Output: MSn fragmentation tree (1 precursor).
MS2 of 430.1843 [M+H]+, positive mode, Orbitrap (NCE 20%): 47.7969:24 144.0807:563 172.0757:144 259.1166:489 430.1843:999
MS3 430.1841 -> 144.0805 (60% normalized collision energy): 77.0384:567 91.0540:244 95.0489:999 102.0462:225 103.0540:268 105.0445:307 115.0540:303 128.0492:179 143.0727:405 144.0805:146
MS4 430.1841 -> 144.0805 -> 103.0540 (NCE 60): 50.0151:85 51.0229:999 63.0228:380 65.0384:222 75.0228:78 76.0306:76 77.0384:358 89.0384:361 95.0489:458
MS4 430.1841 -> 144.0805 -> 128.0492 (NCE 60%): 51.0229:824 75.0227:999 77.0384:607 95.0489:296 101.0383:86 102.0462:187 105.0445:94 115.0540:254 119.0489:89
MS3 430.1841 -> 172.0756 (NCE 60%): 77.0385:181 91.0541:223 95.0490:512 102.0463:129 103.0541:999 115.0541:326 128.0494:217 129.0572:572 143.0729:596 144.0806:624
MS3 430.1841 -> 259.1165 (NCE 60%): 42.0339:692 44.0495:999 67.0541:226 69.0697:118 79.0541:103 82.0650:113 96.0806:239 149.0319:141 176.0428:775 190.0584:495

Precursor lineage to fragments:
C22H23F3N5O+ -(C12H13F3N4O)-> C10H10N+ -(C2H3N)-> C8H7+
C22H23F3N5O+ -(C12H13F3N4O)-> C10H10N+ -(CH4)-> C9H6N+
C22H23F3N5O+ -(C11H13F3N4)-> C11H10NO+
C22H23F3N5O+ -(C11H9NO)-> C11H14F3N4+
Give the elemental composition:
C22H22F3N5O
Write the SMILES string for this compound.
FC(F)(F)c1ccnc(N2CC3CN(C(=O)Cc4cn(C)c5ccccc45)CC3C2)n1
